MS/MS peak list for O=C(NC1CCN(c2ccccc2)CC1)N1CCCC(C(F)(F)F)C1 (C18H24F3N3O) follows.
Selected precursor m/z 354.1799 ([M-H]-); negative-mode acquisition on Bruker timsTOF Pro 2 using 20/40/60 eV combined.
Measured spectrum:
mz,intensity
334.173,100
354.179,14
132.064,8
92.050,6
120.081,4
